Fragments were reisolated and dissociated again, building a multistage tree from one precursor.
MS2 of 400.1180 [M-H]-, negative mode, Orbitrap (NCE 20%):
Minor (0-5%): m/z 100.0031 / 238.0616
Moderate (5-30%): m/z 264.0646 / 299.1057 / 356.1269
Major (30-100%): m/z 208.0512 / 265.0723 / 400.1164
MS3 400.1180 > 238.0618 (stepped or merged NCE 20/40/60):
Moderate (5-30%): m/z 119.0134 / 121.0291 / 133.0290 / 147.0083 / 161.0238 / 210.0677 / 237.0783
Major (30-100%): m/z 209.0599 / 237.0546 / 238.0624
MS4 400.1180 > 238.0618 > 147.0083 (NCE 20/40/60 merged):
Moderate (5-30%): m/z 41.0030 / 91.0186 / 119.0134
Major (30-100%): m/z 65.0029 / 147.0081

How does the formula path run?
C24H18NO5- -(C9H8NO2)-> C15H10O3-
1. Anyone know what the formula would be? C24H19NO5
2. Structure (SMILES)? O=C(O)CNC(=O)c1c(-c2ccccc2)oc2ccc(OCc3ccccc3)cc12
